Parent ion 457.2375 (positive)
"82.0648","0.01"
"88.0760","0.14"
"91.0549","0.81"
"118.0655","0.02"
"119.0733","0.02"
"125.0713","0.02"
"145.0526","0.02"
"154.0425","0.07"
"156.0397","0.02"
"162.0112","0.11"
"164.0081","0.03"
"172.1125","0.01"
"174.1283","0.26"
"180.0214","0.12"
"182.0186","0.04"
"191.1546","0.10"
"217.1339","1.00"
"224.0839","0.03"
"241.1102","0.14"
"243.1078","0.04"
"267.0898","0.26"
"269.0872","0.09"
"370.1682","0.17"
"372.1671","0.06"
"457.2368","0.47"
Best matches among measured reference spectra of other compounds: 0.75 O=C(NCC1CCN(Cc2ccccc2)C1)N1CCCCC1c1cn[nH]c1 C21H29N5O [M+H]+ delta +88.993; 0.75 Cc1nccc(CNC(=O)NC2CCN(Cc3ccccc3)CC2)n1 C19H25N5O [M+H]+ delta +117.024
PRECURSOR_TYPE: [M+H]+
Neutral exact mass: 456.2292
Candidate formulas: C17H31F3N6O5 (-1.3 ppm), C18H32F4N6OS (+1.7 ppm), C25H33ClN4O2 (+2.2 ppm), C24H41O2PS2 (+3.6 ppm), C23H37FN2O2S2 (+4.8 ppm); 142 CHNOPSFCl formulas within 10 ppm
From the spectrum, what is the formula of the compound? C25H33ClN4O2
What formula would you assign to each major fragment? 370.1682 C21H25ClN3O+; 267.0898 C13H16ClN2O2+; 217.1339 C13H17N2O+; 174.1283 C12H16N+; 91.0549 C7H7+
Structure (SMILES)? O=C(NCC(c1ccccc1Cl)N1CCOCC1)NC1CCN(Cc2ccccc2)CC1
What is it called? 3-(1-benzylpiperidin-4-yl)-1-[2-(2-chlorophenyl)-2-(morpholin-4-yl)ethyl]urea
MS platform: Bruker timsTOF Pro 2
Collision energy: stepped 20/40/60 eV
Collision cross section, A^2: 209.2
